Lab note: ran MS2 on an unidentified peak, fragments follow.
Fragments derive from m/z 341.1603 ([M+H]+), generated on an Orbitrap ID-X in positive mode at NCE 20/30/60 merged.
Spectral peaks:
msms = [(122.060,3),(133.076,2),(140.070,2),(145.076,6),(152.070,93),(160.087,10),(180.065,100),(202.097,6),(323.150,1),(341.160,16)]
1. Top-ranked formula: C18H20N4O3
2. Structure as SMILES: c1(CNC(=O)Cn2cc(OC)c(=O)cc2C)nc2ccccc2n1C
